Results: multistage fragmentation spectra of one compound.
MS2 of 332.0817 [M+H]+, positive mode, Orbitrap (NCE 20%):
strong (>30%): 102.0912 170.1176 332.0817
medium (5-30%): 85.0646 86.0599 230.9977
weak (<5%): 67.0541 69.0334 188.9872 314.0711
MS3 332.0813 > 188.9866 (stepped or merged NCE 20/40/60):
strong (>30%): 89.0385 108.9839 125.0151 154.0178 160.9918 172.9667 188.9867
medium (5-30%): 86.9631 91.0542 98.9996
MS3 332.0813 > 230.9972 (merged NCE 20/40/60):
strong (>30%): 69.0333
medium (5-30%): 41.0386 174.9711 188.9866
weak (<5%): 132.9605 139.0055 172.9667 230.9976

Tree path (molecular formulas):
C15H20Cl2NO3+ -(C7H13NO2)-> C8H7Cl2O+
C15H20Cl2NO3+ -(C5H11NO)-> C10H9Cl2O2+
- Which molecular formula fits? C15H19Cl2NO3
- Best-matching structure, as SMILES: O=C(CCCOc1ccc(Cl)cc1Cl)NCC1CCCO1
